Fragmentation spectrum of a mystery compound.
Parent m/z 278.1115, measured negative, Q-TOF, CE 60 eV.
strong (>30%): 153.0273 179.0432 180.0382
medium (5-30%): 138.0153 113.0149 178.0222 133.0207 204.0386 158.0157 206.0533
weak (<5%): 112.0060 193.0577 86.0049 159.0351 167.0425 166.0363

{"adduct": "[M-H]-", "neutral_mass": "279.1183", "formula": "C14H15F2N3O", "smiles": "OC1CCC(Nc2cnc3cc(F)c(F)cc3n2)CC1"}
